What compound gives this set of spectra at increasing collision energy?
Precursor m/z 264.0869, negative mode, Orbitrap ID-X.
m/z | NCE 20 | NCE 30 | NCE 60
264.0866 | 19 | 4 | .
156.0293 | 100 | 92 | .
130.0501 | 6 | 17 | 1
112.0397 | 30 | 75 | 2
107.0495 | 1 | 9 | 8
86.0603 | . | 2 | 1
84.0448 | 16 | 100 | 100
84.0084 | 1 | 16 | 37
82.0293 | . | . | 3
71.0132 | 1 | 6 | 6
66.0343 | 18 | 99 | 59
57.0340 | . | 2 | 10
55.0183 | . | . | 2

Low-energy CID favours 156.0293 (C6H6NO4-), whereas high-energy CID favours 84.0448 (C4H6NO-).
So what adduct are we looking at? [M-H]-. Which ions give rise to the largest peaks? 156.0293 C6H6NO4-; 130.0501 C5H8NO3-; 112.0397 C5H6NO2-; 84.0448 C4H6NO-; 84.0084 C3H2NO2-; 66.0343 C4H4N-. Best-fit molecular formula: C13H15NO5. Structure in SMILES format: O=C(O)C1CC(O)CN1C(=O)OCc1ccccc1.
